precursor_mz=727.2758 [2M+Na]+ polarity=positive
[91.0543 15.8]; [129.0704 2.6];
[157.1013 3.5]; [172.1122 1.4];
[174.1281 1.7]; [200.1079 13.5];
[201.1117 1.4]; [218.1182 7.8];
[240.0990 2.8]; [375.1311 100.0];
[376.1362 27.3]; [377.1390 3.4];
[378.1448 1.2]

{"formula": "C20H20N2O4", "fragments": "375.1311 C20H20N2NaO4+, 200.1079 C13H14NO+, 91.0543 C7H7+", "name": "{1-[5-(furan-2-yl)-1,2-oxazole-3-carbonyl]-3-phenylpiperidin-3-yl}methanol", "smiles": "c1coc(-c2cc(C(=O)N3CCCC(CO)(c4ccccc4)C3)no2)c1", "instrument": "Bruker timsTOF Pro 2", "collision_energy": "60 eV", "ccs": "272.5"}
